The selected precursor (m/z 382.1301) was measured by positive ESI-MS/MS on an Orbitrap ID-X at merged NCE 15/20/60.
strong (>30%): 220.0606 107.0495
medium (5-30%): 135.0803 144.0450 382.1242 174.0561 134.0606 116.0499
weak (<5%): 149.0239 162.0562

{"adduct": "[M+H]+", "precursor_ion": "C21H20NO6+", "formula": "C21H19NO6", "rdbe": "13", "smiles": "COc1cccc2cc(C(=O)Nc3ccc(C(=O)OC(C)C)cc3)c(=O)oc12"}
